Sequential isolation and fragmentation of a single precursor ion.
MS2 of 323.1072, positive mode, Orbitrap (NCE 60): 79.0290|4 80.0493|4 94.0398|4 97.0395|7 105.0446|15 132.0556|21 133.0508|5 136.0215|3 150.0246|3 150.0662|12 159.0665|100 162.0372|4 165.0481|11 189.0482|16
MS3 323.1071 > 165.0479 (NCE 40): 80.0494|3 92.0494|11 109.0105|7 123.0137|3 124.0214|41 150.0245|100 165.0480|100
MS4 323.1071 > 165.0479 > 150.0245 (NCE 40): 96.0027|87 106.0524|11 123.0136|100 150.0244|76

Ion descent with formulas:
C16H15N6S+ -(C8H6N4)-> C8H9N2S+ -(CH3)-> C7H6N2S+
{"adduct": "[M+H]+", "formula": "C16H14N6S", "smiles": "CN(c1nc2ccccc2s1)C1CN(c2nccnc2C#N)C1"}
